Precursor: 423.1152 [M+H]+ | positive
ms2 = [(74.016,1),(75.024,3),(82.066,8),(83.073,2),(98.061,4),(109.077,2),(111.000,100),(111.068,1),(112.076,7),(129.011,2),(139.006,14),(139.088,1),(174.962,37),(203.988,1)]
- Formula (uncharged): C20H23ClN2O4S
- To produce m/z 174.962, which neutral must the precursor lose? C14H20N2O2
- Structural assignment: O=C(NCCOc1ccccc1)C1CCN(S(=O)(=O)c2ccc(Cl)cc2)CC1
- Which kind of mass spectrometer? Bruker timsTOF Pro 2
- CE: 60 eV
- CCS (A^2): 197.5
